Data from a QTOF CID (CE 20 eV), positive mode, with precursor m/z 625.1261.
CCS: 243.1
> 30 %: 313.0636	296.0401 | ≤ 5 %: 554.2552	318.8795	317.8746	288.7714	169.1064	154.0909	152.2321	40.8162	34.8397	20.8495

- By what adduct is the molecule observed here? [2M+H]+
- Give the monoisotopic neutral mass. 312.0586
- Determine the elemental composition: C12H17BrN4O
- Major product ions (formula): 296.0401 C12H15BrN3O+
- Proper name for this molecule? rac-(1R,5R,6S)-6-amino-N-[(4-bromo-1H-pyrazol-5-yl)methyl]bicyclo[3.2.0]heptane-3-carboxamide
- Structure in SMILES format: NC1CC2CC(C(=O)NCc3[nH]ncc3Br)CC12
